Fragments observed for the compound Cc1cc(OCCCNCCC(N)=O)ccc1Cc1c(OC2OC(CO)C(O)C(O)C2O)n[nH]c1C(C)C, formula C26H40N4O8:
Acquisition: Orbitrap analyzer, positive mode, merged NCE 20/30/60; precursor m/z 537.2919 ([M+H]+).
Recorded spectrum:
30-100%: 139.0866 [C7H11N2O+] | 5-30%: 375.2394 [C20H31N4O3+]	237.1601 [C13H21N2O2+]	316.2023 [C18H26N3O2+]	129.1022 [C6H13N2O+]	44.0494 [C2H6N+]	178.1229 [C11H16NO+]	70.0649 [C4H8N+]	273.1604 [C16H21N2O2+] | 0-5%: 124.0630 [C6H8N2O+]	97.0395
